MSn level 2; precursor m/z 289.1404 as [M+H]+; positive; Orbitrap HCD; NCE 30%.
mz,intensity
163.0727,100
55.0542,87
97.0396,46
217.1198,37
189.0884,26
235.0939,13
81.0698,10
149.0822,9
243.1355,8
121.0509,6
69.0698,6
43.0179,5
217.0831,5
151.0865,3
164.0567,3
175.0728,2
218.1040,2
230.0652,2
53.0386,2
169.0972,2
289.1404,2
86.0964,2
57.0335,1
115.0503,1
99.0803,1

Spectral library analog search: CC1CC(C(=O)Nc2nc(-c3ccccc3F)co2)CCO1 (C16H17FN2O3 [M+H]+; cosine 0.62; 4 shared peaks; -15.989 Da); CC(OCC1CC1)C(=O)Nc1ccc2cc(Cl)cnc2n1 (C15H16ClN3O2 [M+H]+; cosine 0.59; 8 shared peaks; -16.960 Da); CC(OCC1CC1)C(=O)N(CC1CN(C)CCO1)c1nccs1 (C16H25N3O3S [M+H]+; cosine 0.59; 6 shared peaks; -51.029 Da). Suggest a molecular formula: C13H16N6O2. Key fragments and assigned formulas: 243.1355 C12H15N6+; 235.0939 C9H11N6O2+; 217.1198 C10H13N6+; 189.0884 C8H9N6+; 163.0727 C6H7N6+; 149.0822 C7H9N4+; 81.0698 C6H9+; 55.0542 C4H7+. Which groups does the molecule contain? amide; pyrimidine. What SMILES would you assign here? c1ccnc(-n2ncnc2NC(=O)C(C)OCC2CC2)n1.
